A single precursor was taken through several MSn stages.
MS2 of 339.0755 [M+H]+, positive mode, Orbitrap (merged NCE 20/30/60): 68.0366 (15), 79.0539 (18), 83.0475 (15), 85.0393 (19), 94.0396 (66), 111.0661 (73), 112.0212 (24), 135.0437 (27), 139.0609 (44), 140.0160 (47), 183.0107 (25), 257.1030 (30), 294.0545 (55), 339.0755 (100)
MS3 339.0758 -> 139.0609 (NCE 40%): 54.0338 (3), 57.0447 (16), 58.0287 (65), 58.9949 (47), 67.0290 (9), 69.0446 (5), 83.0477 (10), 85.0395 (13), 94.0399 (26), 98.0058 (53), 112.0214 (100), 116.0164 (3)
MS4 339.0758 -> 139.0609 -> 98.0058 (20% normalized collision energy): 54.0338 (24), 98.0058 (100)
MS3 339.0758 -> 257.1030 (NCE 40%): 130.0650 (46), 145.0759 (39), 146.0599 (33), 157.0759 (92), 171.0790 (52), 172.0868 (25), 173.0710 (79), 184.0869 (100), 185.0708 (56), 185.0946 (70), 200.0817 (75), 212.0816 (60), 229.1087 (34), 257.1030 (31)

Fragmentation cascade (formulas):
C13H15N4O5S+ -(C8H8O4S)-> C5H7N4O+
- Formula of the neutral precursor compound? C13H14N4O5S
- Give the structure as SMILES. Cc1cc(S(=O)(=O)Nc2cnn(CC(N)=O)c2)ccc1C(=O)O
